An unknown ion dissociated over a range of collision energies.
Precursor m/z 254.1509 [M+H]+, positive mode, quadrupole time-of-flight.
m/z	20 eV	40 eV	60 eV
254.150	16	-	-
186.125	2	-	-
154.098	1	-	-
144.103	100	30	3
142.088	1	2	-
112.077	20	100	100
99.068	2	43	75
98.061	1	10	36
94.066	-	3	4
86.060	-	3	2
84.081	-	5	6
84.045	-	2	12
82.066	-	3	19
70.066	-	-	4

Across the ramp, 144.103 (C7H14NO2+) is the base peak at the low end and 112.077 (C6H10NO+) at the high end.
Question: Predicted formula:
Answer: C12H19N3O3
Question: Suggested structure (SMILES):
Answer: O(C)CC1CN(Cc2noc(C3CC3)n2)CCO1
